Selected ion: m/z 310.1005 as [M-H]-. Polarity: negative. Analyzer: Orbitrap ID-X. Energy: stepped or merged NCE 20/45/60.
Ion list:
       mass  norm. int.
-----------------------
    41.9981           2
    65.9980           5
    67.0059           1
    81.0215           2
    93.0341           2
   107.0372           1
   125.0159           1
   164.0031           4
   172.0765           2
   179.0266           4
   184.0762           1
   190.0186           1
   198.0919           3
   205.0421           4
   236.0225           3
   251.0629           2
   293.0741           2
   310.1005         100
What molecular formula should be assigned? C19H18ClNO. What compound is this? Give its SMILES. O=C1C=C(NCc2ccccc2)CC(c2ccc(Cl)cc2)C1.
